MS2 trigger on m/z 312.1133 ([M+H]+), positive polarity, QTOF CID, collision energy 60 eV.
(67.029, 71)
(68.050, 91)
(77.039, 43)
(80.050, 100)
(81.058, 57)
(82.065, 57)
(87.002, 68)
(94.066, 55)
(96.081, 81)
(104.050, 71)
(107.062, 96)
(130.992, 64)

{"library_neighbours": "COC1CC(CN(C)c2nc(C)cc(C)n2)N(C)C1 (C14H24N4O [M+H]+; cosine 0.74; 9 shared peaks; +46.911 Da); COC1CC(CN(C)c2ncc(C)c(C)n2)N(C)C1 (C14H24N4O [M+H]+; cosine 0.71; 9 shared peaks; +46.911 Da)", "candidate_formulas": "C12H17N5O3S (+2.6 ppm), C11H19ClFN3O4 (+3.9 ppm), C10H19F5NO2P (-4.3 ppm), C10H19FN3O5P (+4.5 ppm), C16H19ClFNO2 (-9.0 ppm); 40 CHNOPSFCl formulas within 10 ppm", "formula": "C12H17N5O3S", "smiles": "CC(C)Cn1cnc(S(=O)(=O)Nc2noc(C3CC3)n2)c1"}
